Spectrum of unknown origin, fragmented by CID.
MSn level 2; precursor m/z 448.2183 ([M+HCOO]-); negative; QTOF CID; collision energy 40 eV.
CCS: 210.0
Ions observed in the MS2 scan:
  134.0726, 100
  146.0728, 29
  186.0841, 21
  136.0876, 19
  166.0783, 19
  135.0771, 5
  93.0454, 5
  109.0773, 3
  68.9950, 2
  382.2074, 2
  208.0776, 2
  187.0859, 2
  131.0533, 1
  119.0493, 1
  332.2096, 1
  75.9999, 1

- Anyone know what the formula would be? C18H28F3N5O2
- Name: 1-[1-(2-methylpropanoyl)piperidin-4-yl]-3-[2,2,2-trifluoro-1-(1,3,5-trimethyl-1H-pyrazol-4-yl)ethyl]urea
- Report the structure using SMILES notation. Cc1nn(C)c(C)c1C(NC(=O)NC1CCN(C(=O)C(C)C)CC1)C(F)(F)F
